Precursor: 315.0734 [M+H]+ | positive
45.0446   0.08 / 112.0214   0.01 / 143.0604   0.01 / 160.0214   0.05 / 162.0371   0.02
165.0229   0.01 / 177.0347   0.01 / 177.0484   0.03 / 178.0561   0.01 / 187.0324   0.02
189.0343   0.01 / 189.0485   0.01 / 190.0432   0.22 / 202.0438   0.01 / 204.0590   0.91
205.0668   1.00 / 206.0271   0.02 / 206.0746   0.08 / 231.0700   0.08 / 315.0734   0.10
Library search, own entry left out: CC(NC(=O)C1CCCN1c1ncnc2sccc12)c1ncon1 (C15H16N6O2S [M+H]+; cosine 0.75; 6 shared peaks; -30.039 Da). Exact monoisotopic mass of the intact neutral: 314.0660. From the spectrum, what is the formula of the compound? C15H14N4S2. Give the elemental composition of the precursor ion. C15H15N4S2+. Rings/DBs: 11. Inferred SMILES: C(=NNc1ncnc2sc3c(c12)CCCC3)c1cccs1. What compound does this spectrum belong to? 2-thiophenecarbaldehyde 5,6,7,8-tetrahydro[1]benzothieno[2,3-d]pyrimidin-4-ylhydrazone. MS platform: Orbitrap ID-X. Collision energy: NCE 45%.
